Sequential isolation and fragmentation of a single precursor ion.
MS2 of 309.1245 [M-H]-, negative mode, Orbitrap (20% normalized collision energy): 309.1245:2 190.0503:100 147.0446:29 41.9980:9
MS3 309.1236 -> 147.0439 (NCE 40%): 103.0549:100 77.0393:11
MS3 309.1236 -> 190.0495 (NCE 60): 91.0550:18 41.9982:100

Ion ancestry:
C18H17N2O3- -(C8H9N)-> C10H8NO3-
Question: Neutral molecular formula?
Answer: C18H18N2O3
Question: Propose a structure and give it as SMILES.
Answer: O=C(O)C(Cc1ccccc1)NC(=O)N1CCc2ccccc21
Question: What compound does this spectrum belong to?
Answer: N-(2,3-dihydro-1H-indol-1-ylcarbonyl)-L-phenylalanine
